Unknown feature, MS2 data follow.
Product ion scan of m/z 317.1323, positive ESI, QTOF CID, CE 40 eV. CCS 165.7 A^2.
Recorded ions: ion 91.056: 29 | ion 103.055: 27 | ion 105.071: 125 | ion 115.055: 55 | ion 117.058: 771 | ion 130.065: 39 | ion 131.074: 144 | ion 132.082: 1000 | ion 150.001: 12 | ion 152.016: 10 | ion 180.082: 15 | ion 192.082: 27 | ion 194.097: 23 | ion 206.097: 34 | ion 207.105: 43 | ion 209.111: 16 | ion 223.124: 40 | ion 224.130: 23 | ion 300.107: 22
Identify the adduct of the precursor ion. [M+H]+. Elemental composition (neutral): C17H20N2O2S. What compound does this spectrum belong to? N-[(2,3-dihydro-1H-isoindol-5-yl)methyl]-2-(ethanesulfonyl)aniline. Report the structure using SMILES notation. CCS(=O)(=O)c1ccccc1NCc1ccc2c(c1)CNC2.
